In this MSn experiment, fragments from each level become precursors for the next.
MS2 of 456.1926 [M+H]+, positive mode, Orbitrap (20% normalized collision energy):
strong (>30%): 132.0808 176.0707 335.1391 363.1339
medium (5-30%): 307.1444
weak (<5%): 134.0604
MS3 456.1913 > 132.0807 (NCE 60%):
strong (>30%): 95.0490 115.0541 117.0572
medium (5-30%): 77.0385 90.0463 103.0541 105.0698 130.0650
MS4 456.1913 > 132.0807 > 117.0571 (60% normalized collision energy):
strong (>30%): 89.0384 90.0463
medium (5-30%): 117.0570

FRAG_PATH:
C27H26N3O4+ -(C18H16N2O4)-> C9H10N+ -(CH3)-> C8H7N+
1. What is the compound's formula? C27H25N3O4
2. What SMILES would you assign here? CC(=O)N1CC(C(=O)N2c3ccccc3CCC2C(=O)Nc2ccccc2)Oc2ccccc21
